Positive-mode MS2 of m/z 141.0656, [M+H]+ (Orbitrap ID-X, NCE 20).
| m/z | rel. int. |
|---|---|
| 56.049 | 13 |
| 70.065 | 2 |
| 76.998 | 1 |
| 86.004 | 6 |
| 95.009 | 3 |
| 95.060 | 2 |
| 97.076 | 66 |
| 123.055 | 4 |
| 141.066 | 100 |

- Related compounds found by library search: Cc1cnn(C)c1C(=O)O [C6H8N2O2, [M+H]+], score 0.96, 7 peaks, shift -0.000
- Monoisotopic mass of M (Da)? 140.0586
- Which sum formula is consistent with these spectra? C6H8N2O2
- Major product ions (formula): 123.055 C6H7N2O+; 97.076 C5H9N2+
- Molecular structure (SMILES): Cc1c(C(=O)O)cnn1C
